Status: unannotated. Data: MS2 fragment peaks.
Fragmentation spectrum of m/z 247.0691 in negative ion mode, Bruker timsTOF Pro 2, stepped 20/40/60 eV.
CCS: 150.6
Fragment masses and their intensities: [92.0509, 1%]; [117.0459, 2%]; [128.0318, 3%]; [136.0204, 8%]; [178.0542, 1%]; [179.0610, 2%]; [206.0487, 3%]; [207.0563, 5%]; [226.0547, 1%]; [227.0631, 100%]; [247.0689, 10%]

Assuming [M-H]-, subtracting the adduct gives 247.0691 + 1.0073 = 248.0764 Da for the neutral.
At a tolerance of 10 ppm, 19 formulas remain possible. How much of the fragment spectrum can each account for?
C5H12ClF3N6 -0.1 ppm, 84%
C13H10F2N2O +1.0 ppm, 92%
C15H14ClF -1.7 ppm, 79%
C5H14F2N4O3S +3.7 ppm, 13%
Best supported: C13H10F2N2O, mass error +1.0 ppm, RDBE 9.
So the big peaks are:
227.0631 C13H8FN2O-, loss of hydrogen fluoride (FH)
207.0563 C13H7N2O-, loss of F2H2
136.0204 C7H3FNO-, loss of C6H6FN
Bond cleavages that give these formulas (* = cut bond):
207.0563 *c1cccc(NC(=O)c2cccnc2C)c1*
The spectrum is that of N-(2,3-difluorophenyl)-2-methylpyridine-3-carboxamide, C13H10F2N2O, SMILES O=C(Nc1cccc(F)c1F)c1cccnc1C.
